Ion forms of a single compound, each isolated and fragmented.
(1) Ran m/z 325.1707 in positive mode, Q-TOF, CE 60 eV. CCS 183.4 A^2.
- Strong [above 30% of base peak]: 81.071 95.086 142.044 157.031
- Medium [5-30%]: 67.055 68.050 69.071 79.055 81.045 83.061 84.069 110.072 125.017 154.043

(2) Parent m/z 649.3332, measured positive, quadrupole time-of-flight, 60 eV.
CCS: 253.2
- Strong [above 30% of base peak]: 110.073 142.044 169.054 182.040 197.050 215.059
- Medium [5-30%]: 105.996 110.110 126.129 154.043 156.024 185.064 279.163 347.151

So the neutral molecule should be 324.1634 from 325.1707 as [M+H]+, 324.1630 from 649.3332 as [2M+H]+.
1. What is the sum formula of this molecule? C15H24N4O2S
2. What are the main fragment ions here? from the [2M+H]+ precursor, 215.059 C7H11N4O2S+, 197.050 C7H9N4OS+, 182.040 C7H8N3OS+, 169.054 C6H9N4S+, 142.044 C5H8N3S+
3. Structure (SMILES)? CC1CCCC(NC(=O)C[S+]([O-])c2n[nH]c(C3CC3)n2)C1C
